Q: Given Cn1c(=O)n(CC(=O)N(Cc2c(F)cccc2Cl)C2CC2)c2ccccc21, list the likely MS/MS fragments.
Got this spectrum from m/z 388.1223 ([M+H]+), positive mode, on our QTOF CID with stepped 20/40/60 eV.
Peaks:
	161.072[1000]
	189.066[278] (C10H9N2O2+)
	133.077[153]
	143.007[98] (C7H5ClF+)
	388.123[68] (C20H20ClFN3O2+)
	303.070[59]
	92.051[47]
